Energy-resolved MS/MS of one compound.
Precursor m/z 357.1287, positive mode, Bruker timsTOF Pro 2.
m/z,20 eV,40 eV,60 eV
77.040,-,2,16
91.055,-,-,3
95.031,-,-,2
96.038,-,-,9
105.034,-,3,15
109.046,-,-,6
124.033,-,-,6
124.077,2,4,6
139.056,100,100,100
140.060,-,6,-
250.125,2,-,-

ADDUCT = [M+H]+
FRAGMENTS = 139.056 C8H8FO+
FORMULA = C16H21FN2O4S
SMILES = CN(C)S(=O)(=O)c1ccc(CN(C)Cc2ccc(OC)c(F)c2)o1
